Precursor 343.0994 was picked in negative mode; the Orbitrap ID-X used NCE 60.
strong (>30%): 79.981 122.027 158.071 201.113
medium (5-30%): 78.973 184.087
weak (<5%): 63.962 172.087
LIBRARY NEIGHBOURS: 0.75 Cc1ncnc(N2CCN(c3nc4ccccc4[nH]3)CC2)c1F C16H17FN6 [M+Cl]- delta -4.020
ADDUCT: [M+Cl]-
NEUTRAL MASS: 308.1307
CANDIDATE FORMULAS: C12H22FN2O4P (-0.4 ppm), C9H21ClN8S (+0.5 ppm), C14H20N4O2S (-2.3 ppm), C12H14F2N8 (-3.1 ppm), C15H26Cl2O2 (-3.2 ppm); 16 CHNOPSFCl formulas within 5 ppm
FORMULA: C14H20N4O2S
FRAGMENTS: 201.113 C11H13N4-, 172.087 C10H10N3-, 158.071 C9H8N3-, 122.027 C3H8NO2S-, 79.981 H2NO2S-, 78.973 HNO2S-, 63.962 O2S-
RDBE: 7
GROUPS: sulfonamide, benzene ring, piperazine, imidazole
SMILES: O=S(=O)(CCC)N1CCN(c2nc3ccccc3[nH]2)CC1
